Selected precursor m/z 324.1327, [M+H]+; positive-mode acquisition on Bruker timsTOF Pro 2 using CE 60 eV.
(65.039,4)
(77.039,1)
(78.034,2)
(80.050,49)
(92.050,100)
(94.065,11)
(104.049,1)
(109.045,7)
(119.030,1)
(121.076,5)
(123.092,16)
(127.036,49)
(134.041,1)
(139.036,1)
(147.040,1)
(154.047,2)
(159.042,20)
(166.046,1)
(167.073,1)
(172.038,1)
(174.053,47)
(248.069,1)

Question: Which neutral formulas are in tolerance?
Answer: C11H22FN5OS2 (+1.4 ppm), C16H16F3N3O (+2.7 ppm), C18H17N3O3 (-4.9 ppm), C16H22NO4P (-10.0 ppm); 43 CHNOPSFCl formulas within 10 ppm
Question: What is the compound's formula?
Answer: C16H16F3N3O
Question: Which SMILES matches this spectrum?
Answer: CN(Cc1ccccn1)C(=O)C(N)c1cccc(C(F)(F)F)c1
